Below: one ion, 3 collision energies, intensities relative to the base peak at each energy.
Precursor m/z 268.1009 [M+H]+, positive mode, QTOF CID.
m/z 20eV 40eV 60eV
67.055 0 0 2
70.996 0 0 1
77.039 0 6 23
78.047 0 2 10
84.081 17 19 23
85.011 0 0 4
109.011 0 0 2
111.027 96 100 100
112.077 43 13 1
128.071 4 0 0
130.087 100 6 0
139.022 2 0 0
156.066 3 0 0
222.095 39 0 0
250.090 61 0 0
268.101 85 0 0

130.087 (C6H12NO2+) dominates at low energy and 111.027 (C6H7S+) at high energy.
Question: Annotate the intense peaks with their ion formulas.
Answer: 250.090 C13H16NO2S+; 222.095 C12H16NOS+; 130.087 C6H12NO2+; 112.077 C6H10NO+; 111.027 C6H7S+; 84.081 C5H10N+; 77.039 C6H5+
Question: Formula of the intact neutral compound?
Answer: C13H17NO3S
Question: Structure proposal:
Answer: CC(C(=O)N1CCCC(C(=O)O)C1)c1cccs1
